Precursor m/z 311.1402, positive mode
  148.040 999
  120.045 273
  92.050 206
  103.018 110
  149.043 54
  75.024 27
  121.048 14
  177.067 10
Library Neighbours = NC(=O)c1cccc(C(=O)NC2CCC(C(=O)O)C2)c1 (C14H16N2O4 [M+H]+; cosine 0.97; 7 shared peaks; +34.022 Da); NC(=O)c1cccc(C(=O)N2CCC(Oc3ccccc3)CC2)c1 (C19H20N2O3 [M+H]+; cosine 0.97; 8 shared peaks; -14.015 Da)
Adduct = [M+H]+
Candidate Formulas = C9H20FN6O3P (+3.5 ppm), C12H20F2N2O5 (-3.6 ppm), C18H18N2O3 (+3.8 ppm), C13H24FO5P (-5.2 ppm), C13H24F2N2S2 (-6.4 ppm); 38 CHNOPSFCl formulas within 10 ppm
Formula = C18H18N2O3
Smiles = NC(=O)c1cccc(C(=O)N2CCC(Oc3ccccc3)C2)c1
Name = 3-(3-phenoxypyrrolidine-1-carbonyl)benzamide
Instrument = Bruker timsTOF Pro 2
Collision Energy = 40 eV
Ccs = 176.7
